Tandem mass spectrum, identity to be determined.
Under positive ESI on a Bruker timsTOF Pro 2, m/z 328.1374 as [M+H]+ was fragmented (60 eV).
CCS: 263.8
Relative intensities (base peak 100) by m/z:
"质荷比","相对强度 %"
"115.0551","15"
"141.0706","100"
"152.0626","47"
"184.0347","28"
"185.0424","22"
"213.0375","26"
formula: C19H21NO2S
smiles: C=CCC(CO)CNC(=O)c1cc2c(s1)-c1ccccc1CC2
